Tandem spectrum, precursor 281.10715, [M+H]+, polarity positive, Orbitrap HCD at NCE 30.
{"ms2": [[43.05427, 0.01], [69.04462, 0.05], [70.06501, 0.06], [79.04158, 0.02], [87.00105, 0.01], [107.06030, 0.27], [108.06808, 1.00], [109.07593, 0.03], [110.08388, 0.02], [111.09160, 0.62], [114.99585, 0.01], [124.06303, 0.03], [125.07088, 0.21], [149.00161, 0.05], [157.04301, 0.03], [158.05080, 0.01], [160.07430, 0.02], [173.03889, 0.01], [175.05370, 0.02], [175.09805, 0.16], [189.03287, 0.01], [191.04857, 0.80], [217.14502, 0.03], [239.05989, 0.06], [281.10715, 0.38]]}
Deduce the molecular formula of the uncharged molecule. C12H16N4O2S. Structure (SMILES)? CC(C)n1cnc(S(=O)(=O)N(C)c2cccnc2)c1.
